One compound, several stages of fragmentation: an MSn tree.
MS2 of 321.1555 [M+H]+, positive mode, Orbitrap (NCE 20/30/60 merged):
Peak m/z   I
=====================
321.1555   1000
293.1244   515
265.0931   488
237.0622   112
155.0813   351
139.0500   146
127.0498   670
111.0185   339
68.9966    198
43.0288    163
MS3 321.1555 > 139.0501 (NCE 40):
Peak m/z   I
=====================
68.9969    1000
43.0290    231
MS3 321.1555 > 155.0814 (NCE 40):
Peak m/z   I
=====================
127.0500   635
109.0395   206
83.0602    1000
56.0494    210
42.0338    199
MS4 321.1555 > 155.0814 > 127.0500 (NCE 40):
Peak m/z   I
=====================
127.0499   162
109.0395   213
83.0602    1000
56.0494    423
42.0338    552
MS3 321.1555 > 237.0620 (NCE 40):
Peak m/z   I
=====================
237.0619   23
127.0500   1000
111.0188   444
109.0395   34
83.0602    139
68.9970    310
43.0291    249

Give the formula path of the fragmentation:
C15H21N4O4+ -(C9H14N2O2)-> C6H7N2O2+
C15H21N4O4+ -(C8H10N2O2)-> C7H11N2O2+ -(C2H4)-> C5H7N2O2+
1. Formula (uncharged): C15H20N4O4
2. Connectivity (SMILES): CCOC(=O)c1cnn(-c2nc(OCC)cc(OCC)n2)c1C
